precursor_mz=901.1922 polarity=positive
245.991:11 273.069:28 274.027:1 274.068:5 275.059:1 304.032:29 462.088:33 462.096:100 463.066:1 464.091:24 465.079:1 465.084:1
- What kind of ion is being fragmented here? [2M+Na]+
- Top-ranked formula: C22H21N3O3S2
- Identify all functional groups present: methoxy, thioether, benzene ring, thiophene, pyrimidine
- Best-matching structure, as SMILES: c1cccc(-c2cnc(CSc3nc4sc5c(c4c(=O)n3CCOC)CCC5)o2)c1
- Instrument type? Bruker timsTOF Pro 2
- CE: 60 eV
- CCS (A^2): 284.0
